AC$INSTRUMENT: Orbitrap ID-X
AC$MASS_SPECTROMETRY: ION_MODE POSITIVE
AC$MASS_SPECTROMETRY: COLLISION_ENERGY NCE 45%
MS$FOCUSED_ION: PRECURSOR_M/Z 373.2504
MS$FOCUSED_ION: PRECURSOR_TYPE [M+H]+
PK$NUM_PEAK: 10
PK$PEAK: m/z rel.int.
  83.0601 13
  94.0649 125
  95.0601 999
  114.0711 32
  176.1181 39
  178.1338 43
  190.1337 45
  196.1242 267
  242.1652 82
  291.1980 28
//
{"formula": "C20H29FN6", "smiles": "Cc1nc2c(c(N(C)CC3CC(F)CN3Cc3nccn3C)n1)CCCC2"}
